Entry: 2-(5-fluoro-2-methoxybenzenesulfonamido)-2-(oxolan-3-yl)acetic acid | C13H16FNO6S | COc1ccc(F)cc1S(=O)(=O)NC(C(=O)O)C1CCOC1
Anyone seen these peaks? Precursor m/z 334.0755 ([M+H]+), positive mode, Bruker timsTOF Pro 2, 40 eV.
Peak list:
**+++ (> 30 %)** 189.003 [C7H6FO3S+], 141.036, 97.046 [C6H6F+], 95.030 [C6H4F+], 83.049 [C5H7O+], 82.066 [C5H8N+]
**++ (5–30 %)** 125.041 [C7H6FO+], 123.036 [C3H9NO2S+], 113.041 [C6H6FO+], 105.034 [C7H5O+], 101.060 [C5H9O2+], 100.077 [C5H10NO+], 77.039, 71.050 [C4H7O+], 70.066 [C4H8N+]
**+ (≤ 5 %)** 110.016 [C6H3FO+]
